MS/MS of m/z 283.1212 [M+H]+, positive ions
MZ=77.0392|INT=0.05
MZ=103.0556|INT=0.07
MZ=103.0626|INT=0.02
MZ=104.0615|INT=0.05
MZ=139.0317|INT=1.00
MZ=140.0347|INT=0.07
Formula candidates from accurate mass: C14H19ClN2O2 (+1.5 ppm), C12H15FN4O3 (+3.9 ppm), C10H12F2N8 (-4.9 ppm), C9H19FN4O3S (-8.0 ppm); 27 CHNOPSFCl formulas within 10 ppm. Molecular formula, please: C14H19ClN2O2. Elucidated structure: COC1CC(C(N)=O)N(Cc2ccc(C)c(Cl)c2)C1. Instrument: Bruker timsTOF Pro 2. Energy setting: 40 eV. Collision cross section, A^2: 164.7.
